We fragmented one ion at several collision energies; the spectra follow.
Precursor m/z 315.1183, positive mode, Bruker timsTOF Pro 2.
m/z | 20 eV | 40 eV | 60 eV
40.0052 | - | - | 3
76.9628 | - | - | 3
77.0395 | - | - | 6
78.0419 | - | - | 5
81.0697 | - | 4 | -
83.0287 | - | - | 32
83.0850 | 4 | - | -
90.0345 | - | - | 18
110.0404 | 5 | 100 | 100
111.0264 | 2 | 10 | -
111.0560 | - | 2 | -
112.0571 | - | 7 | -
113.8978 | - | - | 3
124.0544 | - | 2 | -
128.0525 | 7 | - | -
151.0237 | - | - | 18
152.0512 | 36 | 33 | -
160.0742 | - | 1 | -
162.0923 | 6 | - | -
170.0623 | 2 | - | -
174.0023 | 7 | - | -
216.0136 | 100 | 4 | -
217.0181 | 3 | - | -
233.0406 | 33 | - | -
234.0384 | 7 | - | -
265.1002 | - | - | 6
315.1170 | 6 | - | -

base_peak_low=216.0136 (C8H7FNO3S+); base_peak_high=110.0404 (C6H5FN+)
Which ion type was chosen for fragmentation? [M+H]+. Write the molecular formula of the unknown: C14H19FN2O3S. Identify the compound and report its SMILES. C1CC(C)C(NS(=O)(=O)c2ccc(F)c(NC(C)=O)c2)C1. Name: N-{2-fluoro-5-[(2-methylcyclopentyl)sulfamoyl]phenyl}acetamide.
